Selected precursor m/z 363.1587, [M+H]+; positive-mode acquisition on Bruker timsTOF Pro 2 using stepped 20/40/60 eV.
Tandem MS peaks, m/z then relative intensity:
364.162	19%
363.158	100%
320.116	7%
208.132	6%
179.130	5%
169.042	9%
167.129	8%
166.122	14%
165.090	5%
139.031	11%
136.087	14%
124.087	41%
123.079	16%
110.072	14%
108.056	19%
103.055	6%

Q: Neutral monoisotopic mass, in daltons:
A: 362.1510
Q: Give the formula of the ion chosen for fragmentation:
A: C18H24ClN4O2+
Q: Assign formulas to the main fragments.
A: 136.087 C7H10N3+, 124.087 C6H10N3+, 123.079 C8H11O+, 110.072 C5H8N3+, 108.056 C5H6N3+
Q: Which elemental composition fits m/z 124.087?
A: C6H10N3+
Q: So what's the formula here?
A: C18H23ClN4O2
Q: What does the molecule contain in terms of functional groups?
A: amide; benzene ring; piperazine; pyrazole; aryl chloride
Q: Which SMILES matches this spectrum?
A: Cc1cc(OCC(=O)N2CCN(c3cnn(C)c3)CC2)cc(C)c1Cl
